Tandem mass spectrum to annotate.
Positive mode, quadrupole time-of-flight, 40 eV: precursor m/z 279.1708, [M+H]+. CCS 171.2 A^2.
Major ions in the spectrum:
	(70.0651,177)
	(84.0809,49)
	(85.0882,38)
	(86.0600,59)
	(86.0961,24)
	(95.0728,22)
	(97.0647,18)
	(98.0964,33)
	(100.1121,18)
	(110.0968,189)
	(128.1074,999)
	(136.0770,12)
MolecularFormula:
C15H22N2O3
Top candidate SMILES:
COc1cccc(NC(=O)CN2CC(C)OC(C)C2)c1
